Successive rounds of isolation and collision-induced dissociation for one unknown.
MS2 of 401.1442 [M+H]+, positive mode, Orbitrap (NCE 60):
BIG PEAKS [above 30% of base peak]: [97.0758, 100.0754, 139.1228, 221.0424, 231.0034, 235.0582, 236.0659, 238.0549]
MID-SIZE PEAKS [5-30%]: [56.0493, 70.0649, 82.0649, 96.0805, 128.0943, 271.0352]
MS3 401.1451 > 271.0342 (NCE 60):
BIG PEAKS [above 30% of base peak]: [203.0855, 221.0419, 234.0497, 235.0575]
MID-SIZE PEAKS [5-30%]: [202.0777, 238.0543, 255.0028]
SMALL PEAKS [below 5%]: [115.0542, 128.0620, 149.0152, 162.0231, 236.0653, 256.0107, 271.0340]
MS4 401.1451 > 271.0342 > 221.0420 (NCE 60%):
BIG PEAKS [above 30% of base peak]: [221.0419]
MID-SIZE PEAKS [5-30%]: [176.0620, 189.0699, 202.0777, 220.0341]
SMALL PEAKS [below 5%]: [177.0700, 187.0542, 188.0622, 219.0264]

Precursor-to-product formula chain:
C22H26ClN2OS+ -(C6H14N2O)-> C16H12ClS+ -(CH3Cl)-> C15H9S+
formula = C22H25ClN2OS
smiles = c1(Cl)ccc2c(c1)C(=CCCN1CCN(CCO)CC1)c1ccccc1S2
name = Zuclopenthixol
